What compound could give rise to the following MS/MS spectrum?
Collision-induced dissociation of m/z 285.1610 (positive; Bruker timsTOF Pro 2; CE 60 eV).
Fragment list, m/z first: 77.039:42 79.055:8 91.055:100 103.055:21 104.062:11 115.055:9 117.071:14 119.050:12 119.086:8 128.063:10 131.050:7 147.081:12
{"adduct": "[M+H]+", "neutral_mass": "284.1525", "diagnostic_ions": "91.055 = benzyl/tropylium, 77.039 = phenyl", "formula": "C17H20N2O2", "smiles": "c1cc(CNCc2cc3c(cc2OC)CC(C)O3)ccn1", "name": "[(5-methoxy-2-methyl-2,3-dihydro-1-benzofuran-6-yl)methyl][(pyridin-4-yl)methyl]amine"}
